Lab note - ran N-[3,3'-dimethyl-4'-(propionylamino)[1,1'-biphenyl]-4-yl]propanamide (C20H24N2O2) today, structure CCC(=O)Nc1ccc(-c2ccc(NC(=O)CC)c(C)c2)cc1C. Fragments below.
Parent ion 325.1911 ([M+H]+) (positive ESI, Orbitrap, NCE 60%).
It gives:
mz,intensity,formula
251.1541,4,C17H19N2+
236.1307,3,C16H16N2+
213.1385,71,C14H17N2+
212.1308,4,C14H16N2+
199.0991,3,
198.1150,100,
197.1060,2,
196.1119,82,C14H14N+
181.0885,53,
180.0808,5,
179.0854,3,C14H11+
172.1121,2,
107.0729,13,C7H9N+
106.0651,7,C7H8N+
70.0650,2,
57.0334,25,C3H5O+
